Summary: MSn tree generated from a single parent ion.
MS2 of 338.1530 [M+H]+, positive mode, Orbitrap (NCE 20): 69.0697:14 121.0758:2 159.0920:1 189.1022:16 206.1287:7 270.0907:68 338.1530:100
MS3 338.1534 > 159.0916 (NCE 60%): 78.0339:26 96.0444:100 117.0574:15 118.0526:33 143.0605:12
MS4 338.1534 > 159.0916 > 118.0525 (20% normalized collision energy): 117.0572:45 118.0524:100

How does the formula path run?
C16H24N3O3S+ -(C6H13NO3S)-> C10H11N2+ -(C3H5)-> C7H6N2+
formula	C16H23N3O3S
smiles	CC1CC(NS(=O)(=O)c2cccc(N3CC4COCC4C3)n2)C1
